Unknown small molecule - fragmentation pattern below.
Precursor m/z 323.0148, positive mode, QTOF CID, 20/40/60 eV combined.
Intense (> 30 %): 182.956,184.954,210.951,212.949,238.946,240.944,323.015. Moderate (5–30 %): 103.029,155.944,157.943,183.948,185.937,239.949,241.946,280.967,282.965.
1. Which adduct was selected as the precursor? [M+H]+
2. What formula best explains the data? C12H11BrN4O2
3. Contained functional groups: benzene ring; imidazole; aryl bromide
4. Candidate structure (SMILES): c1(C(C)C)noc(-c2cc(Br)cc3[nH]c(=O)[nH]c23)n1
